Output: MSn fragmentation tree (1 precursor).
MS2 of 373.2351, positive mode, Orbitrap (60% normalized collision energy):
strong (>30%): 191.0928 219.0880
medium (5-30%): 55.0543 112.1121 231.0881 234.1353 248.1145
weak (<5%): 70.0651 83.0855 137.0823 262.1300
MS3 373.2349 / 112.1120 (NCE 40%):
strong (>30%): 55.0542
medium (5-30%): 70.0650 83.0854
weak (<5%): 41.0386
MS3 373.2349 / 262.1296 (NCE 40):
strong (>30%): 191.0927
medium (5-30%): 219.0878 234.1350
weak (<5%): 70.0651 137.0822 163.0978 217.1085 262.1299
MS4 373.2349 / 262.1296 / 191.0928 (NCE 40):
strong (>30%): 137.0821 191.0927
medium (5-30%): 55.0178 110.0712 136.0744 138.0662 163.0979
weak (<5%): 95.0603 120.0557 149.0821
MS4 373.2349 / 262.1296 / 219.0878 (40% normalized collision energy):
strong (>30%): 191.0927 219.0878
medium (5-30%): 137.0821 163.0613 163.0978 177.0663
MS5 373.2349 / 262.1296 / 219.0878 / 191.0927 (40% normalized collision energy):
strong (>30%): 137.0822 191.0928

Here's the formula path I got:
C19H29N6O2+, minus C12H15N5O2 gives C7H14N+
C19H29N6O2+, minus C7H13N gives C12H16N5O2+, minus C3H5NO gives C9H11N4O+
C19H29N6O2+, minus C7H13N gives C12H16N5O2+, minus C2H5N gives C10H11N4O2+, minus CO gives C9H11N4O+
adduct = [M+H]+
formula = C19H28N6O2
smiles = O=C(Nc1cnc(N2CCNCC2)nc1)C1CC(=O)N(C2CCCCC2)C1
